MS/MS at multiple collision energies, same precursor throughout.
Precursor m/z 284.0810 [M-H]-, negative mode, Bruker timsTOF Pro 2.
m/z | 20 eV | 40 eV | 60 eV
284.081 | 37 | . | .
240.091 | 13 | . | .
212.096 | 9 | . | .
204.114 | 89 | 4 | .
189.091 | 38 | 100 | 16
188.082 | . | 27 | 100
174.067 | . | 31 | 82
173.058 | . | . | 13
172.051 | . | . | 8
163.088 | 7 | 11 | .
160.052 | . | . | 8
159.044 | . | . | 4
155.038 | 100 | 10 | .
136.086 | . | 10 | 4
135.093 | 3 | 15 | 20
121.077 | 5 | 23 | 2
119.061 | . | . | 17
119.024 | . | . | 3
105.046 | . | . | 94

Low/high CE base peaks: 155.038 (C7H8ClN2-) / 188.082 (C10H10N3O-).
Formula	C12H16ClN3O3
Smiles	CC(C)c1ncc(Cl)c(C(=O)NC(C)(C)C(=O)O)n1
